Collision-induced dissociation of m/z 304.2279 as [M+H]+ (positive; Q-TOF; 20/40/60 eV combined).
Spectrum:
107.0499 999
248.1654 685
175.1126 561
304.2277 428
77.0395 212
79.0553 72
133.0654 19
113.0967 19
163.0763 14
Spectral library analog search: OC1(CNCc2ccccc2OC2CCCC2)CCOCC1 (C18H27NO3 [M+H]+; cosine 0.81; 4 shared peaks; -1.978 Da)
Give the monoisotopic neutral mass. 303.2198
Formulas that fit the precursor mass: C12H29N7S (+0.4 ppm), C16H30FNO3 (-1.1 ppm), C19H29NO2 (+2.6 ppm), C14H30ClN5 (+5.4 ppm), C16H33NO2S (-8.5 ppm); 7 CHNOPSFCl formulas within 10 ppm
Write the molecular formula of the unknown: C19H29NO2
MS2 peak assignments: 248.1654 C15H22NO2+, 175.1126 C12H15O+, 107.0499 C7H7O+
Structural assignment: CC1(C)CC(NCc2cccc(OC3CCCC3)c2)CCO1
